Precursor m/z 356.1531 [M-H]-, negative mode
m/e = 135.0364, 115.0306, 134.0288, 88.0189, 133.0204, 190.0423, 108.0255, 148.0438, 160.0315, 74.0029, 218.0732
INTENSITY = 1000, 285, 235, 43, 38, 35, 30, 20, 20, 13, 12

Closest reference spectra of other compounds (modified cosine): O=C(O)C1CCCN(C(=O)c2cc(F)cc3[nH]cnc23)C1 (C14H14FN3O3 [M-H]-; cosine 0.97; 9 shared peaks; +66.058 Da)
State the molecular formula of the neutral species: C18H20FN5O2
Which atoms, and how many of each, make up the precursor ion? C18H19FN5O2-
What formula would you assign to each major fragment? 190.0423 C9H5FN3O-, 135.0364 C7H4FN2-, 134.0288 C7H3FN2-, 133.0204 C7H2FN2-, 115.0306 C7H3N2-, 88.0189 C6H2N-
Index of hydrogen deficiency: 11
Please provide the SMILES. Cn1nccc1C1OCCCC1CNC(=O)c1cc(F)cc2[nH]cnc12
MS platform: Bruker timsTOF Pro 2
Energy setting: 60 eV
Collision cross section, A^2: 182.5
